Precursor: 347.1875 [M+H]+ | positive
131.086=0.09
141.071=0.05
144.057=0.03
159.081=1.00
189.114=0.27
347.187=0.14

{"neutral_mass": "346.1794", "candidate_formulas": "C15H27ClF4N2 (+1.0 ppm), C10H27FN6O4S (+1.1 ppm), C21H22N4O (+2.5 ppm), C14H29ClF2N2O3 (-9.4 ppm); 43 CHNOPSFCl formulas within 10 ppm", "formula": "C21H22N4O", "fragments": "189.114 C10H13N4+; 159.081 C11H11O+; 141.071 C11H9+; 131.086 C10H11+", "rdbe": "13", "smiles": "Cc1ccccc1C1CC1C(=O)N1CCN(c2ccc(C#N)cn2)CC1", "instrument": "Bruker timsTOF Pro 2", "collision_energy": "20 eV", "ccs": "179.9"}
